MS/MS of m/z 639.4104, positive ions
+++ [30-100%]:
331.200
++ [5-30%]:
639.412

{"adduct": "[2M+Na]+", "formula": "C17H28N2O3", "precursor_ion": "C34H56N4NaO6+", "instrument": "Bruker timsTOF Pro 2", "collision_energy": "20 eV", "ccs": "262.4"}
